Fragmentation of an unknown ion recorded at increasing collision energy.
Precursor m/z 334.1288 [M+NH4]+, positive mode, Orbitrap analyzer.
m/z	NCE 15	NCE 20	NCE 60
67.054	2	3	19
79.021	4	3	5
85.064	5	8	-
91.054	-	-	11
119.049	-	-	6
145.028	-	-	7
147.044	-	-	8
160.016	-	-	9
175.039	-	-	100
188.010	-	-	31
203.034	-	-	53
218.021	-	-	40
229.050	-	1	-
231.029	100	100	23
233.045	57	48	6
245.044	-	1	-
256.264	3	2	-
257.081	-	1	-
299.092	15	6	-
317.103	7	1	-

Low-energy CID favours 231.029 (C12H7O5+), whereas high-energy CID favours 175.039 (C10H7O3+).
{"fragments": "299.092 C17H15O5+, 233.045 C12H9O5+, 231.029 C12H7O5+, 218.021 C11H6O5+, 203.034 C11H7O4+, 188.010 C10H4O4+, 175.039 C10H7O3+, 67.054 C5H7+", "formula": "C17H16O6", "class": "Coumarins and derivatives / Furanocoumarins", "smiles": "COc1c2ccoc2c(OCC2OC2(C)C)c2oc(=O)ccc12", "name": "Byakangelicol"}
